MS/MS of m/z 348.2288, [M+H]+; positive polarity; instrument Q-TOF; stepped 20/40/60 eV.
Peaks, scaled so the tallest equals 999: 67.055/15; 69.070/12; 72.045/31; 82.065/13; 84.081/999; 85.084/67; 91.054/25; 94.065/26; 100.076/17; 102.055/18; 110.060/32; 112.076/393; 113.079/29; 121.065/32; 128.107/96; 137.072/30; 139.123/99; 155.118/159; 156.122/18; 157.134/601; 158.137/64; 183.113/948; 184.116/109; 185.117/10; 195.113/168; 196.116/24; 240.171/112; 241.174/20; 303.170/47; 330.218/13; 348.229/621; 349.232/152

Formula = C19H29N3O3
Precursor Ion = C19H30N3O3+
Fragments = 195.113 C10H15N2O2+; 183.113 C9H15N2O2+; 157.134 C8H17N2O+; 112.076 C6H10NO+; 84.081 C5H10N+
Groups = amide; urea; benzene ring; piperidine
Smiles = CCNC(=O)C1CCCN(C(=O)NC(C)COc2cccc(C)c2)C1
